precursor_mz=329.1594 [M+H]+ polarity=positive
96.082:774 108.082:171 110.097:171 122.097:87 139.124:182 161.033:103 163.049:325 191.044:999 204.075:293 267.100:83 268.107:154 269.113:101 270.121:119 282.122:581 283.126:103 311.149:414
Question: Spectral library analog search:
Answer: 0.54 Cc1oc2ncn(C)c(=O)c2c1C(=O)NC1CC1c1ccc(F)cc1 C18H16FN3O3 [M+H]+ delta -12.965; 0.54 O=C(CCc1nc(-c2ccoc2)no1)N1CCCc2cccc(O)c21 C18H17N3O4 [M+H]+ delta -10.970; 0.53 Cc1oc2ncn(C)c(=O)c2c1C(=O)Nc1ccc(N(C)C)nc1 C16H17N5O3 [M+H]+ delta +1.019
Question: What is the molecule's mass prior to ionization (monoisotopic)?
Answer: 328.1511
Question: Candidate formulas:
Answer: C9H24N6O5S (-2.3 ppm), C15H19F3N4O (+3.1 ppm), C10H20N10OS (-6.4 ppm), C8H16F4N10 (+7.8 ppm), C16H25ClN2O3 (-9.9 ppm); 46 CHNOPSFCl formulas within 10 ppm
Question: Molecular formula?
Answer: C15H19F3N4O
Question: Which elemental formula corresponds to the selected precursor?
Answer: C15H20F3N4O+
Question: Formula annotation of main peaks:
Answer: 311.149 C15H18F3N4+; 282.122 C14H15F3N3+; 191.044 C7H6F3N2O+; 163.049 C6H6F3N2+; 96.082 C6H10N+
Question: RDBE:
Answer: 7
Question: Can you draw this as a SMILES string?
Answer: Cc1cc(C(F)(F)F)nc(C(=O)N2CC3(C)CNCC3(C)C2)n1
Question: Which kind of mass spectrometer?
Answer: Bruker timsTOF Pro 2
Question: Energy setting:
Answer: 40 eV
Question: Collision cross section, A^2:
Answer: 169.1
